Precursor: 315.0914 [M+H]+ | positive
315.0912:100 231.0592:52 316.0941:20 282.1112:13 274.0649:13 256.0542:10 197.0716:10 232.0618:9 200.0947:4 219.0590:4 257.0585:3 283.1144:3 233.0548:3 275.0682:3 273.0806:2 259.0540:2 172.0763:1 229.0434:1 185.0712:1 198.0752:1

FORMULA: C15H14N4O2S
FRAGMENTS: 231.0592 C12H11N2OS+, 219.0590 C11H11N2OS+
SMILES: Cc1nnc(CSc2nc(=O)c(C)c(-c3ccccc3)[nH]2)o1
NAME: 5-methyl-2-{[(5-methyl-1,3,4-oxadiazol-2-yl)methyl]sulfanyl}-6-phenyl-1,4-dihydropyrimidin-4-one
INSTRUMENT: Bruker timsTOF Pro 2
COLLISION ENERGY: 20 eV
CCS: 168.6
